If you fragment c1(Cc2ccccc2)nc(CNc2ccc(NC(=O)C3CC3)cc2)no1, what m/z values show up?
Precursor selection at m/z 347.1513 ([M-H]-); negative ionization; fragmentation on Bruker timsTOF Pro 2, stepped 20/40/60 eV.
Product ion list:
**High (30-100%)** 158.048 [C9H6N2O-] / 187.088 [C11H11N2O-]
**Mid (5-30%)** 106.053 [C6H6N2-] / 119.060 [C7H7N2-] / 159.057 [C9H7N2O-] / 175.088 [C10H11N2O-] / 347.152 [C20H19N4O2-]
Ion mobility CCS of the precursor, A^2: 196.7
